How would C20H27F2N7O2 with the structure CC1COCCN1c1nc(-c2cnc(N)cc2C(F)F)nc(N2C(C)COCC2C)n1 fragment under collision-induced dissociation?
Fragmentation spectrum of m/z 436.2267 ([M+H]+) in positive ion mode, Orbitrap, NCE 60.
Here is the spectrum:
436.227	999	C20H28F2N7O2+
192.068	278
127.086	140
170.052	119
83.060	118
69.044	99
190.052	99
232.099	86
376.168	82
238.090	82
57.033	80	C3H5O+
152.081	79
72.044	71	C3H6NO+
296.128	69
